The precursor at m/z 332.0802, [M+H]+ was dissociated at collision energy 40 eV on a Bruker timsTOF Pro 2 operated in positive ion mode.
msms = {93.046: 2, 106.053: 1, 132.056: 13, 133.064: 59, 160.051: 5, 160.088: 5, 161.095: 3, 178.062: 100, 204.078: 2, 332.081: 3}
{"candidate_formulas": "C16H14ClN3O3 (+1.7 ppm), C13H15ClFN3O4 (-1.8 ppm), C14H18FNO3S2 (+5.2 ppm), C9H8F3N9O2 (-7.2 ppm), C8H19FN5O2PS2 (+8.3 ppm); 76 CHNOPSFCl formulas within 10 ppm", "formula": "C16H14ClN3O3", "fragments": "178.062 C8H8N3O2+; 160.088 C9H10N3+; 160.051 C8H6N3O+; 132.056 C7H6N3+", "smiles": "Cn1cnc2cc(C(=O)OCCOc3ccc(Cl)cc3)cnc21"}
